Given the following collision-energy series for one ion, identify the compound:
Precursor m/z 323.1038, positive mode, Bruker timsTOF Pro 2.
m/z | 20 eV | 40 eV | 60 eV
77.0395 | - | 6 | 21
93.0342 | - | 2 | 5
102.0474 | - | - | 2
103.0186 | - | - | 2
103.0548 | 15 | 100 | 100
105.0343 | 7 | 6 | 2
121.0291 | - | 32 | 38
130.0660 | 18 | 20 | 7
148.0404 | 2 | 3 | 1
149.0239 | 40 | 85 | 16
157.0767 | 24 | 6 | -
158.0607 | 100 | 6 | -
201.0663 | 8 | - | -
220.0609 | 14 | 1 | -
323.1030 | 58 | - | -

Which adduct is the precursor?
[M+H]+
Main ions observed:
158.0607 C10H8NO+, 157.0767 C10H9N2+, 149.0239 C8H5O3+, 130.0660 C9H8N+, 121.0291 C7H5O2+, 77.0395 C6H5+
Which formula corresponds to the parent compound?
C18H14N2O4
Assigned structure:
O=C(O)c1cccc(C(=O)NCc2coc(-c3ccccc3)n2)c1
